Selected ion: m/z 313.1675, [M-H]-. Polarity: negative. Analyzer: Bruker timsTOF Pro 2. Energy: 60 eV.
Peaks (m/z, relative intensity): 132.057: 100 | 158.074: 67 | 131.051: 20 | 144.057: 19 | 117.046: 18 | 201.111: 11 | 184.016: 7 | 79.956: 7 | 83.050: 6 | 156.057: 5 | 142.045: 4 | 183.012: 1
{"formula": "C17H22N4O2", "smiles": "O=C(N1CCN(c2nc3ccccc3[nH]2)CC1)C1(O)CCCC1"}
